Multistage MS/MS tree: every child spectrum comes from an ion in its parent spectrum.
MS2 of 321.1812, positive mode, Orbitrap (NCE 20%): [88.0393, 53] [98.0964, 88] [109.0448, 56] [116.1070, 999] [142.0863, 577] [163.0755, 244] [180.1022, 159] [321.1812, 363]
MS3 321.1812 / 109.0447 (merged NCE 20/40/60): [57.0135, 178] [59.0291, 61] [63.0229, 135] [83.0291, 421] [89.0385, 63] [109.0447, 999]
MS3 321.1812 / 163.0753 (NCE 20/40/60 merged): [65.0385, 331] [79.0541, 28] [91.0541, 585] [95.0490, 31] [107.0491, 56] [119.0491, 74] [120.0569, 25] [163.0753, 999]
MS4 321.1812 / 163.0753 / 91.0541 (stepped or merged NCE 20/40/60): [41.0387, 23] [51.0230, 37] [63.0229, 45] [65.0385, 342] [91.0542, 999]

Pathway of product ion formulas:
C17H25N2O4+, minus C7H14N2O2 gives C10H11O2+, minus C3H4O2 gives C7H7+
ADDUCT	[M+H]+
FORMULA	C17H24N2O4
SMILES	O=C(NCCc1ccc2c(c1)OCCO2)N1CCCC(CO)C1
